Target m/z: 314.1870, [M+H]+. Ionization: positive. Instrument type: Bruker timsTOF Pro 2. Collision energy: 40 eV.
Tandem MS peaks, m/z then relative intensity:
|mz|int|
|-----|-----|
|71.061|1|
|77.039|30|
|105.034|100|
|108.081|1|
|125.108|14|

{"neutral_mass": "313.1790", "candidate_formulas": "C18H23N3O2 (+2.2 ppm), C10H27N5O4S (+4.3 ppm), C10H28ClN7S (-5.8 ppm), C14H29ClFNO3 (-7.3 ppm); 25 CHNOPSFCl formulas within 10 ppm", "formula": "C18H23N3O2", "fragments": "125.108 C7H13N2+; 105.034 C7H5O+; 77.039 C6H5+", "smiles": "c1(C2CCCCC2)noc(CCCNC(=O)c2ccccc2)n1", "name": "N-[3-(3-cyclohexyl-1,2,4-oxadiazol-5-yl)propyl]benzamide"}
